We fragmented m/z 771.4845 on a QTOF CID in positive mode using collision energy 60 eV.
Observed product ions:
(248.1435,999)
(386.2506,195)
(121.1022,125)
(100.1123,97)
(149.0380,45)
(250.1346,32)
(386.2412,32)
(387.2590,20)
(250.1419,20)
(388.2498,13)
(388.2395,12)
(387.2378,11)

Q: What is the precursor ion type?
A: [2M+H]+
Q: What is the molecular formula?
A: C19H35N3O3S
Q: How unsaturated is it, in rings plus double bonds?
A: 4
Q: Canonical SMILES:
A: C1CCCC(CCC(=O)N2CCN(S(=O)(=O)N3CCCCCC3)CC2)C1
